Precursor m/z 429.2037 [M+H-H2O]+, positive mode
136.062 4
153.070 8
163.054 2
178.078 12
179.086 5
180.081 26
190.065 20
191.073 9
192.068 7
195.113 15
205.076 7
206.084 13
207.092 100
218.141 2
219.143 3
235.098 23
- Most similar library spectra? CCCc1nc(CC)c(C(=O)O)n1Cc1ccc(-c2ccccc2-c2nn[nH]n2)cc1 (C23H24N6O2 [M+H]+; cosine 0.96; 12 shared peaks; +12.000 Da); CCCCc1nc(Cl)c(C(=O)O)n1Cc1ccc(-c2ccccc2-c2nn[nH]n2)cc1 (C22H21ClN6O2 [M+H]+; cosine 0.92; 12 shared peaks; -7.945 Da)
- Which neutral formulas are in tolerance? C24H26N6O3 (+0.8 ppm), C13H28F6N6O4 (-1.4 ppm), C19H35ClN6S2 (+3.8 ppm); 84 CHNOPSFCl formulas within 5 ppm
- Formula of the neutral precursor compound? C24H26N6O3
- Main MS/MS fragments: 235.098 C14H11N4+, 207.092 C14H11N2+, 195.113 C10H15N2O2+
- Can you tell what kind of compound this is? Benzene and substituted derivatives / Biphenyls and derivatives
- Functional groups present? carboxylic acid, alcohol, benzene ring, imidazole
- Which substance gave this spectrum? Olmesartan
- Tentative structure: CCCc1nc(C(C)(C)O)c(C(=O)O)n1Cc1ccc(-c2ccccc2-c2nn[nH]n2)cc1
- Which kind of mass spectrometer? Orbitrap ID-X
- Energy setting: stepped or merged NCE 20/30/60
